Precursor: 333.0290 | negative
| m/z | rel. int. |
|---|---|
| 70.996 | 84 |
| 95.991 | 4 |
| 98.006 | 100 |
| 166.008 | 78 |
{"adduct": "[M-H]-", "candidate_formulas": "C14H11FN4OS2 (+1.3 ppm), C9H11F4N2O5P (+6.3 ppm), C14H6N8OS (-6.7 ppm), C8H7F5N4O5 (+7.8 ppm); 110 CHNOPSFCl formulas within 10 ppm", "formula": "C14H11FN4OS2", "fragments": "98.006 C4H4NS-, 95.991 C4H2NS-", "groups": "amide; benzene ring; thiazole; aryl fluoride", "smiles": "Cc1ncsc1C(=O)Nc1nnc(Cc2cccc(F)c2)s1", "instrument": "Bruker timsTOF Pro 2", "collision_energy": "60 eV", "ccs": "254.3"}
